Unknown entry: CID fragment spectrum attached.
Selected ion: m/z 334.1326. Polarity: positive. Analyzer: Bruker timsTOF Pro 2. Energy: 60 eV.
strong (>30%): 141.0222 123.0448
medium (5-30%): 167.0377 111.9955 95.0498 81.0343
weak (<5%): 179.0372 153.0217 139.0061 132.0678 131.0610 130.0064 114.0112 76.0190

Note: [M+H]+ assumed; M = 334.1326 - 1.0073 = 333.1253 Da.
formula_candidates=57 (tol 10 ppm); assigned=C17H20ClN3O2; error=+2.8 ppm; rdbe=9
Sub-formulas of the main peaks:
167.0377 C8H8ClN2+, loss of C9H13NO2
141.0222 C6H6ClN2+, loss of C11H15NO2
131.0610 C8H7N2+, loss of C9H14ClNO2
123.0448 C7H7O2+, loss of C10H14ClN3
111.9955 C5H3ClN+, loss of C12H18N2O2
95.0498 C6H7O+, loss of C11H14ClN3O
81.0343 C5H5O+, loss of C12H16ClN3O
Cleaved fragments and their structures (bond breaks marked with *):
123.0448 *C(=O)c1cc(C)oc1C
111.9955 *c1ccc(Cl)cn1
95.0498 *c1cc(C)oc1C
Formula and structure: C17H20ClN3O2; Cc1cc(C(=O)NC2CCN(c3ccc(Cl)cn3)CC2)c(C)o1
Isomers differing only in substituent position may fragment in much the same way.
